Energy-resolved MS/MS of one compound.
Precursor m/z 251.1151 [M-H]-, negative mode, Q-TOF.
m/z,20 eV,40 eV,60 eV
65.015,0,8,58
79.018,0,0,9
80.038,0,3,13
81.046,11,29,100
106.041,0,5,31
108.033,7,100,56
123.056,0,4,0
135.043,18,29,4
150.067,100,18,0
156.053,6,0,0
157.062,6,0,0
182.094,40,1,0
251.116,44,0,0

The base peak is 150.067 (C7H8N3O-) when the collision energy is low and 81.046 (C4H5N2-) when it is high.
Product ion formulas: 182.094 C8H12N3O2-, 150.067 C7H8N3O-, 108.033 C5H4N2O-, 106.041 C5H4N3-, 81.046 C4H5N2-, 80.038 C4H4N2-, 65.015 C3HN2-
What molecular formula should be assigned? C11H16N4O3
Structural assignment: COCCN1CN(C(=O)c2cc(C)n[nH]2)CC1=O
